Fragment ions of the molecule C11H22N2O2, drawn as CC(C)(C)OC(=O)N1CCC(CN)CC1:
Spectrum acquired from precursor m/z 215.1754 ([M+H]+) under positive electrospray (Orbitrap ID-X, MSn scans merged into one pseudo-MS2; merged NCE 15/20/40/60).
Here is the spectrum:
41.039 8
42.034 4
44.050 11
55.054 2
56.049 9
57.070 3
68.049 3
69.057 3
69.070 9
70.065 7
81.070 2
88.039 7
98.096 47
141.102 2
142.086 100
159.113 48
